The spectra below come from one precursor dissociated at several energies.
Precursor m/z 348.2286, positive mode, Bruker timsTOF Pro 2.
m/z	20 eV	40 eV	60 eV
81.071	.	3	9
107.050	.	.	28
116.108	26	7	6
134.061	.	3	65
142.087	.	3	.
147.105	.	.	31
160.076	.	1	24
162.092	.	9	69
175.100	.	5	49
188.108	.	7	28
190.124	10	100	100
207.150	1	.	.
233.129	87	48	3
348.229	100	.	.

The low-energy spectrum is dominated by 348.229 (C19H30N3O3+), the high-energy spectrum by 190.124 (C12H16NO+).
Adduct	[M+H]+
Fragments	233.129 C13H17N2O2+; 190.124 C12H16NO+; 188.108 C12H14NO+; 175.100 C11H13NO+; 162.092 C10H12NO+; 160.076 C10H10NO+; 147.105 C10H13N+; 134.061 C8H8NO+
Formula	C19H29N3O3
Smiles	COc1cccc(N2CCCC(NC(=O)N3CCC(C)C3CO)C2)c1
Name	2-(hydroxymethyl)-N-[1-(3-methoxyphenyl)piperidin-3-yl]-3-methylpyrrolidine-1-carboxamide
